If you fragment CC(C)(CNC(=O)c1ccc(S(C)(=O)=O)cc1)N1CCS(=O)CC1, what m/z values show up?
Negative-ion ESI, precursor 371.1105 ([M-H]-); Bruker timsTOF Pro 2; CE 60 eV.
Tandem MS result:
strong (>30%): 78.987 [CH3O2S-] 139.994 [C6H4O2S-] 148.041 155.018 [C7H7O2S-]
medium (5-30%): 63.963 [O2S-] 76.033 [C6H4-]
weak (<5%): 66.034 [C4H4N-] 100.021 [C7H2N-] 100.025 [C4H6NS-] 116.054 [C5H10NS-] 196.006 [C8H6NO3S-] 197.030
